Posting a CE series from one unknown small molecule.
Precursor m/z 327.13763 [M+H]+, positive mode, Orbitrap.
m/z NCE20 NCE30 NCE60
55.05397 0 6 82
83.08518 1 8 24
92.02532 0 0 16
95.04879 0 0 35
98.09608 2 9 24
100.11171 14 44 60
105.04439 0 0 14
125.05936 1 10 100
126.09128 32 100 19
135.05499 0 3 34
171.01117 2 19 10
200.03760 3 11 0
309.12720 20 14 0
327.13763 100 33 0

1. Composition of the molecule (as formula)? C15H22N2O4S
2. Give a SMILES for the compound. COc1cccc(S(=O)(=O)NCC(=O)N2CCCCCC2)c1
